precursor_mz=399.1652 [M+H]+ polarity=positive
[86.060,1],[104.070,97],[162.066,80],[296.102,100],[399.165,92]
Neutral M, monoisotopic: 398.1590. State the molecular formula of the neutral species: C20H22N4O5. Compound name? Camostat Mesilate. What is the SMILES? CN(C)C(=O)COC(=O)Cc1ccc(OC(=O)c2ccc(N=C(N)N)cc2)cc1. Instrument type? Orbitrap ID-X. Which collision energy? NCE 20%.
